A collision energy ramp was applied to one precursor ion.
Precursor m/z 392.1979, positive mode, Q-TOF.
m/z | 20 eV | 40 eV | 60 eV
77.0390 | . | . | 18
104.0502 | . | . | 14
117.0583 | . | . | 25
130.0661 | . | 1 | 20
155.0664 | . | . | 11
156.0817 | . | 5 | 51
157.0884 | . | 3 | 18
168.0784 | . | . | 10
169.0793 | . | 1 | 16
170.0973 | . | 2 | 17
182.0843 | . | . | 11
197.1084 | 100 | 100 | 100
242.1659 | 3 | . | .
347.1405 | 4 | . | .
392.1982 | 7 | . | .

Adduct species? [M+H]+
Q: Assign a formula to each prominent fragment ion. 197.1084 C13H13N2+, 182.0843 C12H10N2+, 130.0661 C9H8N+, 117.0583 C8H7N+, 104.0502 C7H6N+, 77.0390 C6H5+
Which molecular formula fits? C23H25N3O3
Structure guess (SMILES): COc1cccc(C(=O)N(C)C)c1OCc1nn(-c2ccccc2)c2c1CCC2
Identify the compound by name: 3-methoxy-N,N-dimethyl-2-({1-phenyl-1H,4H,5H,6H-cyclopenta[c]pyrazol-3-yl}methoxy)benzamide
